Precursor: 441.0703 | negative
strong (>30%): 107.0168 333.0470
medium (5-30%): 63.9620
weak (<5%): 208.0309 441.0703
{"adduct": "[M-H]-", "candidate_formulas": "C19H23ClN2O4S2 (-2.7 ppm), C13H22ClF3N2O7S (-2.8 ppm), C15H19FO14 (+3.8 ppm), C33H11FO (-4.1 ppm); 181 CHNOPSFCl formulas within 5 ppm", "formula": "C19H23ClN2O4S2", "smiles": "CCCS(=O)(=O)N1CCCc2cc(NS(=O)(=O)Cc3ccccc3Cl)ccc21", "instrument": "Orbitrap ID-X", "collision_energy": "NCE 20%"}
